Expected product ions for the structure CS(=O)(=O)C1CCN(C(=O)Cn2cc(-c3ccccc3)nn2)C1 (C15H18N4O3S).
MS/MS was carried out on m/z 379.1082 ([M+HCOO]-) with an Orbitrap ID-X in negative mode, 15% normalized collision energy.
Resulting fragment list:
333.1027 100 C15H17N4O3S-
44.9977 93
78.9854 31 CH3O2S-
173.0716 3
305.0967 3
379.1085 2
